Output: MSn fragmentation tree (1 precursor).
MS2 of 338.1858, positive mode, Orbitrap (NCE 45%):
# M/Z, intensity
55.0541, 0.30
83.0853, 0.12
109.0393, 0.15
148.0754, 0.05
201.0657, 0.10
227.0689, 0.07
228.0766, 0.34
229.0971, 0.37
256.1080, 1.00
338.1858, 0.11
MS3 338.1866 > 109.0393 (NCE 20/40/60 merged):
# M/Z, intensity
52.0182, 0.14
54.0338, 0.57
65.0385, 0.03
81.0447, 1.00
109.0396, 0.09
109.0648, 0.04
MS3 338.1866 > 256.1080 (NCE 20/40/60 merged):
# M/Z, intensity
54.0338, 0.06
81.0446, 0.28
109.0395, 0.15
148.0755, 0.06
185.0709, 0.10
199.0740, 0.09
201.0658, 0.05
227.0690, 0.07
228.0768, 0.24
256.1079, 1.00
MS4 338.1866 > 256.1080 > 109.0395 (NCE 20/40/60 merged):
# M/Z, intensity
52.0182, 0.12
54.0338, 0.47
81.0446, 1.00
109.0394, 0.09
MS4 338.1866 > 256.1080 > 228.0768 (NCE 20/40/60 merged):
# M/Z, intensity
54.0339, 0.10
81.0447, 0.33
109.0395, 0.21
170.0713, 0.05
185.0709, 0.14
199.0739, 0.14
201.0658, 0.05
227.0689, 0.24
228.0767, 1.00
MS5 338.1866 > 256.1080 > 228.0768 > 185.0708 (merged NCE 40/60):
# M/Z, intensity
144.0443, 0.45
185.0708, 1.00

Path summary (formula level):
C20H24N3O2+ -(C6H10)-> C14H14N3O2+ -(C2H4)-> C12H10N3O2+ -(CHNO)-> C11H9N2O+
Determine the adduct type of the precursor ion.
[M+H]+
Suggest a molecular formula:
C20H23N3O2
Structure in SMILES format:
CCOc1ccc(-c2cc3c(=O)n(CC4CCCC4)ccn3n2)cc1
